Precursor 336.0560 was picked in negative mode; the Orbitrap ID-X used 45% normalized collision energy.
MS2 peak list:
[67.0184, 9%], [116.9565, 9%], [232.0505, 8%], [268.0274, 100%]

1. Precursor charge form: [M-H]-
2. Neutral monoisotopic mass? 337.0633
3. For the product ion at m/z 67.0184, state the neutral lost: C12H7N5OS
4. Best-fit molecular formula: C16H11N5O2S
5. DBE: 14
6. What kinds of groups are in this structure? benzene ring, furan
7. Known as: 3-(3-methyl-1-benzofuran-2-yl)-6-(5-methyl-1,2-oxazol-3-yl)[1,2,4]triazolo[3,4-b][1,3,4]thiadiazole
8. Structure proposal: c1(-c2nnc3sc(-c4cc(C)on4)nn23)oc2ccccc2c1C
